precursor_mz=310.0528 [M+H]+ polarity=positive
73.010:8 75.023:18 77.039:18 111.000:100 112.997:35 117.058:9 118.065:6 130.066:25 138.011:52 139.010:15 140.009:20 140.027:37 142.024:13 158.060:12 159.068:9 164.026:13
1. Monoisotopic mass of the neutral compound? 309.0451
2. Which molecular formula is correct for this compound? C12H12ClN5OS
3. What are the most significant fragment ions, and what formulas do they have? 140.027 C7H7ClN+, 138.011 C7H5ClN+, 111.000 C6H4Cl+
4. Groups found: lactam; thioether; benzene ring; aryl chloride
5. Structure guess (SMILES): C1CC(Sc2nnnn2C)C(=O)N1c1ccccc1Cl
6. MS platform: Bruker timsTOF Pro 2
7. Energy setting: 60 eV
8. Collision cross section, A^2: 163.5
